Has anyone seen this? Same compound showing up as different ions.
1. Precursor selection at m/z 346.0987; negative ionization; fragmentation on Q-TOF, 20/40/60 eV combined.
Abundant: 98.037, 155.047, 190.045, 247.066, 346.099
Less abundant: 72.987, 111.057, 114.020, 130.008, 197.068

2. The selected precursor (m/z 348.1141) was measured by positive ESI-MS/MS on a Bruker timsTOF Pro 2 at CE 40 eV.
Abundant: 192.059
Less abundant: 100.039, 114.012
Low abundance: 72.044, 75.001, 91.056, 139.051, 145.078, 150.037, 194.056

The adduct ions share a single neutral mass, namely 347.1060 from 346.0987 as [M-H]-, 347.1068 from 348.1141 as [M+H]+.
formula: C15H17N5O3S
fragments: from the [M+H]+ precursor, 192.059 C9H10N3S+; 114.012 C3H4N3S+; 100.039 C4H6NO2+; 72.044 C3H6NO+
smiles: CC(=O)NCC(=O)NCC(=O)Nc1nnc(Cc2ccccc2)s1
